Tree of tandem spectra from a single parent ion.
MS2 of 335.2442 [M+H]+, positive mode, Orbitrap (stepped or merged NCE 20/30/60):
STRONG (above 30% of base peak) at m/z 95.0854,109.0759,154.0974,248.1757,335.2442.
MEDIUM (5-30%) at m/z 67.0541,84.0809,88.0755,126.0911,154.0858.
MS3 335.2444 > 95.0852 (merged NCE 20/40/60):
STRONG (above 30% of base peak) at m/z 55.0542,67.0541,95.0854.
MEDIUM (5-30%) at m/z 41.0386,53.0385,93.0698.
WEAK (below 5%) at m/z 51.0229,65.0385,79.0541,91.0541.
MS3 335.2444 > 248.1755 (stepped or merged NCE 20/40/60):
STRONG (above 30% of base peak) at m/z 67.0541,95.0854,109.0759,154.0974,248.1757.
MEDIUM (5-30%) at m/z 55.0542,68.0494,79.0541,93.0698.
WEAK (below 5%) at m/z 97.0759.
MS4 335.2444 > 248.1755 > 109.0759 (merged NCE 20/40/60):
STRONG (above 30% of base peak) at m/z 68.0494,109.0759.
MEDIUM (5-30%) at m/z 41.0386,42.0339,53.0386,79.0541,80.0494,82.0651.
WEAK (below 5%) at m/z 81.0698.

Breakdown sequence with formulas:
C18H31N4O2+ -(C11H20N4O2)-> C7H11+
C18H31N4O2+ -(C4H9NO)-> C14H22N3O+ -(C8H13NO)-> C6H9N2+
FORMULA	C18H30N4O2
SMILES	Cc1cc(C)n(CC(=O)NCC2(N3CCOCC3)CCCCC2)n1
